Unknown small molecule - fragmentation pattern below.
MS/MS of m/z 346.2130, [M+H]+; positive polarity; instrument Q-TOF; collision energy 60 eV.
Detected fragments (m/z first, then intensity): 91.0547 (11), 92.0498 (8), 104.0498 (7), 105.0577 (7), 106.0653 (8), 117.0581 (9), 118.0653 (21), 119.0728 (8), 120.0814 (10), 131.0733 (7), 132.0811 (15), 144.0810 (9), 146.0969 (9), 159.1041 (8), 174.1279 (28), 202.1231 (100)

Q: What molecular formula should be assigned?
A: C19H27N3O3
Q: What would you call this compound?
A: N-{1-[4-(azepan-1-yl)benzoyl]azetidin-3-yl}-2-methoxyacetamide
Q: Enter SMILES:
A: COCC(=O)NC1CN(C(=O)c2ccc(N3CCCCCC3)cc2)C1
